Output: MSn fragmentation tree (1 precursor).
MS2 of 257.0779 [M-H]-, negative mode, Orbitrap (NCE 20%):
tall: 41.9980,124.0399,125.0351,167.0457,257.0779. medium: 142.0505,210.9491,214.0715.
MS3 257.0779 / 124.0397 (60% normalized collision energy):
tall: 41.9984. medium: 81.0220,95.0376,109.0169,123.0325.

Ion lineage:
C10H13N2O6-, minus C4H7NO4 gives C6H6NO2-
{"formula": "C10H14N2O6", "np_class": "Carbohydrates > Nucleosides", "name": "5-Methyluridine", "smiles": "Cc1cn(C2OC(CO)C(O)C2O)c(=O)[nH]c1=O"}
